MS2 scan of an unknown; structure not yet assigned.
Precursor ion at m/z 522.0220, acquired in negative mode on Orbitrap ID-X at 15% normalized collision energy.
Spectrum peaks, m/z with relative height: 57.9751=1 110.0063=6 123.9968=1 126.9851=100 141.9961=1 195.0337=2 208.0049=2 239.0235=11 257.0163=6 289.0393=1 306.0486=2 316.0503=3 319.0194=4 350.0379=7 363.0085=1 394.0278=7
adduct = [M-H]-
fragments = 394.0278 C14H12N5O5S2-, 110.0063 C5H4NS-
formula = C19H17N5O7S3
rdbe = 14
class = Lactams / Beta lactams
groups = carboxylic acid; amide; lactam; thioether; furan; thiazole
smiles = CON=C(C(=O)NC1C(=O)N2C(C(=O)O)=C(CSC(=O)c3ccco3)CSC12)c1csc(N)n1
name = Ceftiofur
